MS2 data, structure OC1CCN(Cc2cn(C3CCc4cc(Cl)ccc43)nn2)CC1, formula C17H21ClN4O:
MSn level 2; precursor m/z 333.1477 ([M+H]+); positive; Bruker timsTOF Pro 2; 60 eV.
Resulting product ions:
94.065:2 114.092:13 115.055:84 116.062:100 149.016:3 151.032:62
